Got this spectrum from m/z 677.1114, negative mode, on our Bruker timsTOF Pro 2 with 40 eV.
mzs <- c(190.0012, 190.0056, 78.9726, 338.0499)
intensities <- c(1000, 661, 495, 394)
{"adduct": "[2M-H]-", "formula": "C15H17NO4S2", "precursor_ion": "C30H33N2O8S4-", "fragments": "190.0012 C6H8NO2S2-, 78.9726 HNO2S-", "smiles": "O=S(=O)(NCC(C(=O)O)c1ccccc1)c1sc(C)cc1C"}
